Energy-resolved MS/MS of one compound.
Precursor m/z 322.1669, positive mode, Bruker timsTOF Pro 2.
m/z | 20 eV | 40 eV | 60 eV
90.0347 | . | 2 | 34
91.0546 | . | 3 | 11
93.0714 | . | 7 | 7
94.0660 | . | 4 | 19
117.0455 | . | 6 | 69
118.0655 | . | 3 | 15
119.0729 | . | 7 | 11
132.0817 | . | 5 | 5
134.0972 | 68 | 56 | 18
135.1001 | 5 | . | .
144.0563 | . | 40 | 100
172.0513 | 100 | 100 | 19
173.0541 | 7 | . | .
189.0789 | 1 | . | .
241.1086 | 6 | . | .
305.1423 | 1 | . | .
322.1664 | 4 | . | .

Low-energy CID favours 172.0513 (C9H6N3O+), whereas high-energy CID favours 144.0563 (C8H6N3+).
Adduct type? [M+H]+. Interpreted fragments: 172.0513 C9H6N3O+; 144.0563 C8H6N3+; 134.0972 C9H12N+; 119.0729 C8H9N+; 118.0655 C8H8N+; 117.0455 C7H5N2+; 94.0660 C6H8N+; 91.0546 C7H7+. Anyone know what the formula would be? C18H19N5O. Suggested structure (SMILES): Cn1cccc1C1CCCN1C(=O)c1ccc(-c2ncn[nH]2)cc1.
